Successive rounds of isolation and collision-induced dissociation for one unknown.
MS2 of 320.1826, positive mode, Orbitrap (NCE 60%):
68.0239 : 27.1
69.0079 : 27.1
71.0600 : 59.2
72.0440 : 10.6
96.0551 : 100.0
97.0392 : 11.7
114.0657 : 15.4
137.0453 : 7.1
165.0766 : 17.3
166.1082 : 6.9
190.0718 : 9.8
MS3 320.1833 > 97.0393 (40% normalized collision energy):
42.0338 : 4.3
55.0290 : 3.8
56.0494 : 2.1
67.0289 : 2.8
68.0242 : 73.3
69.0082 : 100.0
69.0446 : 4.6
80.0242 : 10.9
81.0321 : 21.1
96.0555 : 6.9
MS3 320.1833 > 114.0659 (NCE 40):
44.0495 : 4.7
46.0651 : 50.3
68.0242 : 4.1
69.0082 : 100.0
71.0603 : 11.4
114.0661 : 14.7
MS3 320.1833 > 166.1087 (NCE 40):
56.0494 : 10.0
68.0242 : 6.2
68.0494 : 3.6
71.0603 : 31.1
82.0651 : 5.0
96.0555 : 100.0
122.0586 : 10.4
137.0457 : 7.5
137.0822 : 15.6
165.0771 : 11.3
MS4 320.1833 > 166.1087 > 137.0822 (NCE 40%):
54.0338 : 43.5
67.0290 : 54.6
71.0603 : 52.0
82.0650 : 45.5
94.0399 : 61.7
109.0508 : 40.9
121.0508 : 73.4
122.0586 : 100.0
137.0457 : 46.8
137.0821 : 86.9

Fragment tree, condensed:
C14H22N7O2+ -(C10H17N5O)-> C4H5N2O+
C14H22N7O2+ -(C7H10N2O2)-> C7H12N5+ -(CH3N)-> C6H9N4+
adduct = [M+H]+
formula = C14H21N7O2
smiles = CCCOc1ccc(Oc2nc(NCC)nc(N(C)C)n2)nn1
name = 4-N-ethyl-2-N,2-N-dimethyl-6-(6-propoxypyridazin-3-yl)oxy-1,3,5-triazine-2,4-diamine
